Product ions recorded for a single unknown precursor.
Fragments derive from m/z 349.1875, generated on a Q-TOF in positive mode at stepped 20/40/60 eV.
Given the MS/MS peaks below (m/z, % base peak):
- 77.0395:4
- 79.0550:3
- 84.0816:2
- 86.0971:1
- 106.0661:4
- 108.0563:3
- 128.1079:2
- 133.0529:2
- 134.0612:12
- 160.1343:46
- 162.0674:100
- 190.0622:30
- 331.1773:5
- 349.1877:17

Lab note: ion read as [M+H]+, so M = 349.1875 - 1.0073 = 348.1802 Da.
38 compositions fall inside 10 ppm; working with C17H24N4O4 (+1.3 ppm; RDBE 8).
Fragment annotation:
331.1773 C17H23N4O3+, loss of water (H2O)
190.0622 C9H8N3O2+, loss of C8H17NO2
162.0674 C8H8N3O+, loss of C9H17NO3
160.1343 C8H18NO2+, loss of C9H7N3O2
134.0612 C8H8NO+, loss of C9H17N3O3
106.0661 C7H8N+, loss of C10H17N3O4
79.0550 C6H7+, loss of C11H18N4O4
Structural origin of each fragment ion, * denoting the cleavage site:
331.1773 *C(COC)CN(CC(*)(C)C)C(=O)Cc1c(C)[nH]c2ccnn2c1=O
190.0622 *C(=O)Cc1c(C)[nH]c2ccnn2c1=O
162.0674 *Cc1c(C)[nH]c2ccnn2c1=O
160.1343 *N1CC(COC)OC(C)(C)C1
The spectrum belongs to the C17H24N4O4 compound COCC1CN(C(=O)Cc2c(C)[nH]c3ccnn3c2=O)CC(C)(C)O1.
